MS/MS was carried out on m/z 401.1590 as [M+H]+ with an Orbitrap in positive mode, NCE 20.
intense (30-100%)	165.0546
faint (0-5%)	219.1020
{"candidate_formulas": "C17H31Cl2FN2OS (-0.2 ppm), C22H24O7 (-1.2 ppm), C17H21N8O2P (-2.0 ppm), C13H26F2N6O2S2 (-2.4 ppm), C12H26Cl2N8O3 (+3.1 ppm); 72 CHNOPSFCl formulas within 5 ppm", "formula": "C22H24O7", "fragments": "165.0546 C9H9O3+", "smiles": "CC=CC1=CC2=C(CO1)C(=O)C(C)(OC(=O)c1c(C)cc(O)cc1OC)C(O)C2", "name": "Kasanosin C"}
